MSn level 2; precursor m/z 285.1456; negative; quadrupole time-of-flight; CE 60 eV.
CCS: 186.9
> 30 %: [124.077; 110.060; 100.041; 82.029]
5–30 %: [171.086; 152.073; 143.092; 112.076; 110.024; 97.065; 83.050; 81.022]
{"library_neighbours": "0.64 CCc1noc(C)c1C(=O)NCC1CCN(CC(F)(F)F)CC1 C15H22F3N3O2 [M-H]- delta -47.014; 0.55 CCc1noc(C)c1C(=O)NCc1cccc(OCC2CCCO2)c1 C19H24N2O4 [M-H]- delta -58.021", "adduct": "[M-H]-", "neutral_mass": "286.1529", "formula": "C13H22N2O5", "smiles": "C(COC)C(NC(=O)C1CC(=O)N(C(C)C)C1)C(=O)O"}
